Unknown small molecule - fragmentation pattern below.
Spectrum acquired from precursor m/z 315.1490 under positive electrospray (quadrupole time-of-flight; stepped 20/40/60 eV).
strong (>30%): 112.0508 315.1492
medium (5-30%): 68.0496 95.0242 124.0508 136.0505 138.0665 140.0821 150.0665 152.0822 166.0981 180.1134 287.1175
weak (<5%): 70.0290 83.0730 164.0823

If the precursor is [M+H]+, then M = 315.1490 - 1.0073 = 314.1417 Da.
formula_candidates=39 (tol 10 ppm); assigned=C13H22N4O3S; error=+1.5 ppm; rdbe=5
Key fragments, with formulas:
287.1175 C11H19N4O3S+, loss of ethylene (C2H4)
180.1134 C9H14N3O+, loss of C4H9NO2S
166.0981 C8H12N3O+, loss of C5H11NO2S
152.0822 C7H10N3O+, loss of C6H13NO2S
140.0821 C6H10N3O+, loss of C7H13NO2S
138.0665 C6H8N3O+, loss of C7H15NO2S
124.0508 C5H6N3O+, loss of C8H17NO2S
95.0242 C4H3N2O+, loss of C9H20N2O2S
68.0496 C4H6N+, loss of C9H17N3O3S
Substructures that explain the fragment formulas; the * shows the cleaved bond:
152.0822 *CN(*)c1nccc(OCC)n1
140.0821 *N(*)c1nccc(OCC)n1
138.0665 *N(*)c1nccc(OCC)n1
95.0242 *Oc1ccnc(*)n1
The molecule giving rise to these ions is CCOc1ccnc(N2CCN(S(=O)(=O)CC)CC2C)n1 (C13H22N4O3S).
